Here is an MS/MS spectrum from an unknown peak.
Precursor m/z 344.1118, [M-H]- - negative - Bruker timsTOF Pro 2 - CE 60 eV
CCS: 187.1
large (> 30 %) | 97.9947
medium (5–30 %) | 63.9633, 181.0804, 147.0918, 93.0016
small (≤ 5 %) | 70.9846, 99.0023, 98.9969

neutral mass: 345.1181
fragments: 181.0804 C9H13N2S-, 97.9947 C3H2N2S-, 93.0016 C2H5O2S-, 70.9846 C2HNS-, 63.9633 O2S-
formula: C14H23N3O3S2
rdbe: 5
groups: urea, thiazole
smiles: CCS(=O)(=O)CCNC(=O)Nc1ncc(C2CCCCC2)s1
name: 1-(5-cyclohexyl-1,3-thiazol-2-yl)-3-[2-(ethanesulfonyl)ethyl]urea
